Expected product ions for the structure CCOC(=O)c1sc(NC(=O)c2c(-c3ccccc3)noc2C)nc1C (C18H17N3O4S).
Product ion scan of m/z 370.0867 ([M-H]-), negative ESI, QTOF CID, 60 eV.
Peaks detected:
65.9984	8
79.0308	10	C4H3N2-
81.9761	5
82.0297	14	C4H4NO-
83.9909	4
92.0248	6
95.9907	6	C4H2NS-
107.0246	11	C5H3N2O-
111.0024	100	C4H3N2S-
115.0428	13	C8H5N-
116.0504	28	C8H6N-
123.9850	9	C5H2NOS-
138.9969	26	C5H3N2OS-
144.0446	5
158.0598	17
184.0505	32
194.0712	5
194.0746	5
226.0615	12
256.0517	4
Collision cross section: 193.4
